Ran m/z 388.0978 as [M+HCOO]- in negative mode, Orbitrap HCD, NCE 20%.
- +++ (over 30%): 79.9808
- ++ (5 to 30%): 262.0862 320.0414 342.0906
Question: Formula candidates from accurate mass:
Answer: C10H23ClN5O2PS (-0.8 ppm), C17H17N3O3S (+1.6 ppm), C15H19F2N3S2 (+2.2 ppm), C14H21ClF3NOS (+3.4 ppm), C18H10FN7 (+4.2 ppm); 37 CHNOPSFCl formulas within 5 ppm
Question: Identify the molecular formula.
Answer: C17H17N3O3S
